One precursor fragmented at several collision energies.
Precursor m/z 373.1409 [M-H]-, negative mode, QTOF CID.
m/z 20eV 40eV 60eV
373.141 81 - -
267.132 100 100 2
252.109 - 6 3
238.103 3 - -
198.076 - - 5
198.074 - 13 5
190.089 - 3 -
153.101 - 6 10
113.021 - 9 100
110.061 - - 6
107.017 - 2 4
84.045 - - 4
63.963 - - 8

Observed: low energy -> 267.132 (C14H17F2N2O-) base peak; high energy -> 113.021 (C6H3F2-) base peak.
Q: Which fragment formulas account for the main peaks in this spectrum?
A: 267.132 C14H17F2N2O-; 198.074 C10H10F2NO-; 113.021 C6H3F2-
Q: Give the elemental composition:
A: C17H24F2N2O3S
Q: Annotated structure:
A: CCCS(=O)(=O)N1CCCC(C(=O)NC(C)c2ccc(F)c(F)c2)C1
